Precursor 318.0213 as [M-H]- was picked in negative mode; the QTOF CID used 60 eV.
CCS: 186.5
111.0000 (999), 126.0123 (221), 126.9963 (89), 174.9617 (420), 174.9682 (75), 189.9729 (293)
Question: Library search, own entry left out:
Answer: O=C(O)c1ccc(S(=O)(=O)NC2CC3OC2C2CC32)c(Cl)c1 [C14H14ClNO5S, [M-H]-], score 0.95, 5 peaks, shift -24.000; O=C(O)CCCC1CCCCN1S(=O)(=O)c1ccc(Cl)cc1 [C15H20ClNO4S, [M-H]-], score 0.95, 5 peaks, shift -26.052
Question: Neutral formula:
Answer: C12H14ClNO5S
Question: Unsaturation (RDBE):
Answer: 6
Question: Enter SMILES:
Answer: O=C(O)CC1CN(S(=O)(=O)c2ccc(Cl)cc2)CCO1
Question: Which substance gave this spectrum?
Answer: 2-[4-(4-chlorobenzenesulfonyl)morpholin-2-yl]acetic acid
